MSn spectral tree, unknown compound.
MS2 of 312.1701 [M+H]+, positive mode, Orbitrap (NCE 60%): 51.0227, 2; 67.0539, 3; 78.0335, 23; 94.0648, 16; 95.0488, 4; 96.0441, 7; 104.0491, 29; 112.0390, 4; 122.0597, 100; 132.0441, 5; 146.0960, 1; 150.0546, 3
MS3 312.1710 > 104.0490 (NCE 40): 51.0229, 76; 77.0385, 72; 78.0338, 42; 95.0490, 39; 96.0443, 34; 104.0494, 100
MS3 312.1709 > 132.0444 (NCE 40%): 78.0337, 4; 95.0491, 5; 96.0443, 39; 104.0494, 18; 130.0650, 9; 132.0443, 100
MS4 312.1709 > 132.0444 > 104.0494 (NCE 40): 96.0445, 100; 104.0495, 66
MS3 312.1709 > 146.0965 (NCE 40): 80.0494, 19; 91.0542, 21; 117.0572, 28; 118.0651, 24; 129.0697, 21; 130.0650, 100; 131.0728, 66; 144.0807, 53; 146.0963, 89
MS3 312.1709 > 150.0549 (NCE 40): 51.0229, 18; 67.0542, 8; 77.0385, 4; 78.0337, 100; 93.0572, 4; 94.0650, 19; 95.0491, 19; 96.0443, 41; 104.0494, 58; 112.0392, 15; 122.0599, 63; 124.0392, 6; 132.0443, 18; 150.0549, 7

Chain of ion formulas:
C18H22N3O2+ -(C11H16N2O2)-> C7H6N+
C18H22N3O2+ -(C10H16N2O)-> C8H6NO+ -(CO)-> C7H6N+
C18H22N3O2+ -(C8H10N2O2)-> C10H12N+
C18H22N3O2+ -(C10H14N2)-> C8H8NO2+
Q: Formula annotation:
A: C18H21N3O2
Q: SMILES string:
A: CCOc1cccnc1C(=O)N1CCC(Cc2ccncc2)C1
